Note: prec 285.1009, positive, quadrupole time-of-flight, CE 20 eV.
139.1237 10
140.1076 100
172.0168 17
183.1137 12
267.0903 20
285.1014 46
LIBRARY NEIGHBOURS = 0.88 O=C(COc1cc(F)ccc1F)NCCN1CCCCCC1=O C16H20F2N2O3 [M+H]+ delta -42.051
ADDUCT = [M+H]+
FORMULA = C13H17ClN2O3
PRECURSOR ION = C13H18ClN2O3+
NEUTRAL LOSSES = H2O (water) to 267.0903
SMILES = O=C(NCCN1CCCCCC1=O)c1ccc(Cl)o1
